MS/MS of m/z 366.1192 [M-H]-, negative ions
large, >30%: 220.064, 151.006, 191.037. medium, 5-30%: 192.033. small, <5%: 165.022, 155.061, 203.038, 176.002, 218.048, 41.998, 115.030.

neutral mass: 367.1263
candidate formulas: C11H19F6N5S (-0.2 ppm), C18H20ClF2N3O (+0.5 ppm), C18H25NO3S2 (-3.0 ppm); 44 CHNOPSFCl formulas within 5 ppm
formula: C18H20ClF2N3O
smiles: O=C(C1CCC(F)(F)CC1)N1CCCC1c1nc2ccc(Cl)cc2[nH]1
instrument: Orbitrap ID-X
collision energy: NCE 60
